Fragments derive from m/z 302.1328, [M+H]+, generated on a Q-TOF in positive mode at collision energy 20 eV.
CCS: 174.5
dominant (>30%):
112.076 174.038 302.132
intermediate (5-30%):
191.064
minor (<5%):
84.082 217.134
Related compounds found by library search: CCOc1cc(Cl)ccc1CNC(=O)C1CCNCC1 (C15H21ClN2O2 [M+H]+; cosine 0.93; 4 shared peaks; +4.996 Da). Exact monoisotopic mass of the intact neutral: 301.1249. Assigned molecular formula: C16H19N3OS. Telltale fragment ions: 84.082 = tetrahydropyridinium (piperidine type). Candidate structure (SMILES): O=C(NC(c1ccccc1)c1nccs1)C1CCNCC1.
